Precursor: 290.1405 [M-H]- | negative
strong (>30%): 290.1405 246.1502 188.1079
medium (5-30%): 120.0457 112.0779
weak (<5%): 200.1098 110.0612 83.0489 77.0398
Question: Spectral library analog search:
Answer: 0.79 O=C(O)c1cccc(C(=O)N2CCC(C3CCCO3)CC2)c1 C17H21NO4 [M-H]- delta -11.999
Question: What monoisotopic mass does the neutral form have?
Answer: 291.1471
Question: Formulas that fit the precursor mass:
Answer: C9H21N7O2S (+0.1 ppm), C13H22FNO5 (-1.5 ppm), C16H21NO4 (+2.5 ppm), C17H22FNS (+7.1 ppm); 18 CHNOPSFCl formulas within 10 ppm
Question: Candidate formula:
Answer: C16H21NO4
Question: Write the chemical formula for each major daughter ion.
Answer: 246.1502 C15H20NO2-, 188.1079 C12H14NO-, 120.0457 C7H6NO-, 112.0779 C6H10NO-, 77.0398 C6H5-
Question: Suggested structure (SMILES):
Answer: CCOCC1CCCN(C(=O)c2ccc(C(=O)O)cc2)C1
Question: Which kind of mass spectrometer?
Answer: Bruker timsTOF Pro 2
Question: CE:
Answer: 20/40/60 eV combined
Question: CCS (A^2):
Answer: 180.7
